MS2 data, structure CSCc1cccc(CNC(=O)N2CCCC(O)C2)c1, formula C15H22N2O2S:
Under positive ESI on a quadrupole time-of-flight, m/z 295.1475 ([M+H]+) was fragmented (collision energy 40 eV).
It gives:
Strong, over 30%: [105.0704 [C8H9+], 100.0762 [C5H10NO+], 84.0815 [C5H10N+]]
Medium, 5 to 30%: [151.0584 [C9H11S+], 146.0603 [C9H8NO+], 128.0711 [C6H10NO2+], 120.0811 [C8H10N+], 102.0921 [C5H12NO+], 82.0659 [C5H8N+], 79.0549 [C6H7+], 77.0393 [C6H5+]]
Weak, up to 5%: [103.0550 [C8H7+], 80.0504 [C5H6N+]]
